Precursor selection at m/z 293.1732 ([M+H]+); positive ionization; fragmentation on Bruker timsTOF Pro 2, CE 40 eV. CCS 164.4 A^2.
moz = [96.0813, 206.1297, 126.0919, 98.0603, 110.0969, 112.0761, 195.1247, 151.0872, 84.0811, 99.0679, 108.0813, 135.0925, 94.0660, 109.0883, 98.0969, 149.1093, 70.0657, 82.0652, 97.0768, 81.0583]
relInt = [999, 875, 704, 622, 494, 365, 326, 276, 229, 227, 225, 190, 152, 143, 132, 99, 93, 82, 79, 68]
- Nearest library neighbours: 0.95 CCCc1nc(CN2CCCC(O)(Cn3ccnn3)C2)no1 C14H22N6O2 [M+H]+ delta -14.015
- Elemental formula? C13H20N6O2
- Motif-indicating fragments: 84.0811 = tetrahydropyridinium (piperidine type)
- Suggested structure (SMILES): CCc1nc(CN2CCCC(O)(Cn3ccnn3)C2)no1
- Compound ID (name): 1-[(5-ethyl-1,2,4-oxadiazol-3-yl)methyl]-3-[(1H-1,2,3-triazol-1-yl)methyl]piperidin-3-ol
